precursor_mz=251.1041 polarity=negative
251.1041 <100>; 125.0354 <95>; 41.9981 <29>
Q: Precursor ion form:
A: [M-H]-
Q: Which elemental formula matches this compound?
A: C12H16N2O4
Q: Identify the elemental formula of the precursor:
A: C12H15N2O4-
Q: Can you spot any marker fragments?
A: 41.9981 = cyanate
Q: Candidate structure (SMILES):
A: Cc1ncoc1C(=O)NCC(CC1CC1)C(=O)O
Q: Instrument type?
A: Orbitrap ID-X
Q: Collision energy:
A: 20% (normalized)
